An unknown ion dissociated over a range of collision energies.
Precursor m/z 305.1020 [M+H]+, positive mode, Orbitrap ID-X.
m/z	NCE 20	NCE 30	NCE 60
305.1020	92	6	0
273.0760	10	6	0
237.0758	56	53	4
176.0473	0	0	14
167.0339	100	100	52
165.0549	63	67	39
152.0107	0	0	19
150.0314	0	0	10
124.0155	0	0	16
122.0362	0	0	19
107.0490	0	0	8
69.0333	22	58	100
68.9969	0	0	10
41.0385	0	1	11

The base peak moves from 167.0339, C8H7O4+, at the lowest energy to 69.0333, C4H5O+, at the highest.
1. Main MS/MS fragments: 237.0758 C12H13O5+; 176.0473 C10H8O3+; 167.0339 C8H7O4+; 165.0549 C9H9O3+; 152.0107 C7H4O4+; 150.0314 C8H6O3+; 124.0155 C6H4O3+; 122.0362 C7H6O2+
2. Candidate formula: C16H16O6
3. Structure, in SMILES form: COC1=CC(=O)CC(C)C12Oc1cc(OC)cc(O)c1C2=O
